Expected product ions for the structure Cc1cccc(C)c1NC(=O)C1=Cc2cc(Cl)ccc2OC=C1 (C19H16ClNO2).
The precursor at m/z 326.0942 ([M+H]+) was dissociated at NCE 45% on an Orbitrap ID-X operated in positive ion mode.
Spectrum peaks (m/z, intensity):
Large [> 30 %]: [205.0051 [C11H6ClO2+]]
Medium [5–30 %]: [122.0961 [C8H12N+],177.0101 [C10H6ClO+]]
Small [≤ 5 %]: [58.0649,74.0961,149.0151 [C9H6Cl+],190.0975,204.1133]
